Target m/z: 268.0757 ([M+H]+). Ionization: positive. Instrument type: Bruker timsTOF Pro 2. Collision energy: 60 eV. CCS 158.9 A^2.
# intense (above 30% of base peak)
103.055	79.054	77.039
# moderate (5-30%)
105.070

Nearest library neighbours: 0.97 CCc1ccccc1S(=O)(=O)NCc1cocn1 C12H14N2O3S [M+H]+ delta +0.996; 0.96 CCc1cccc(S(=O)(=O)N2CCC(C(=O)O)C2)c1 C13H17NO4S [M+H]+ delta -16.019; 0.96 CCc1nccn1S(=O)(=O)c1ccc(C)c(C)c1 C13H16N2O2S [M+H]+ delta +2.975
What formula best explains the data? C11H13N3O3S
MS2 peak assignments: 103.055 C8H7+; 79.054 C6H7+; 77.039 C6H5+
Anyone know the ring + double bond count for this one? 7
Connectivity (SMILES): CCc1cccc(S(=O)(=O)Nc2nonc2C)c1
Name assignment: 3-ethyl-N-(4-methyl-1,2,5-oxadiazol-3-yl)benzene-1-sulfonamide
